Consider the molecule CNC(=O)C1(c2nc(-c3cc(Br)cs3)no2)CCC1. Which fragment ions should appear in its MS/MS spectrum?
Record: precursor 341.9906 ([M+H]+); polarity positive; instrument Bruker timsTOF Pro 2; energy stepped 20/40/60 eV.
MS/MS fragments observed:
- S (above 30% of base peak): 112.0760 [C6H10NO+]
- M (5-30%): 84.0817 [C5H10N+], 140.0713
- W (below 5%): 175.0331 [C9H7N2S+], 341.9913 [C12H13BrN3O2S+]
